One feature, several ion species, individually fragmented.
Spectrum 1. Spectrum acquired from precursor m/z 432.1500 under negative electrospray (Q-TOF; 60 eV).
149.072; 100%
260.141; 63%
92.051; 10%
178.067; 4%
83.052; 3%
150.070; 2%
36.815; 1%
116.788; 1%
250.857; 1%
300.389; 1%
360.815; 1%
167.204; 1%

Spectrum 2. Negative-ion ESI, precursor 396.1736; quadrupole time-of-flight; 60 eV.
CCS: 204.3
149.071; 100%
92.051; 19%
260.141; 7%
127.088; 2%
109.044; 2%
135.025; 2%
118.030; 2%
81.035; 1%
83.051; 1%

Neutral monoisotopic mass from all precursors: 397.1806 from 432.1500 as [M+Cl]-; 397.1809 from 396.1736 as [M-H]-.
Q: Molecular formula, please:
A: C22H24FN3O3
Q: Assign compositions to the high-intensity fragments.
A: from the [M-H]- precursor, 260.141 C14H18N3O2-; 149.071 C8H9N2O-; 92.051 C6H6N-
Q: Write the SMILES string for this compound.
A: Fc1ccc(CC(=O)N2CCCC(C(=O)Nc3cccc(C(=O)NC)c3)C2)cc1
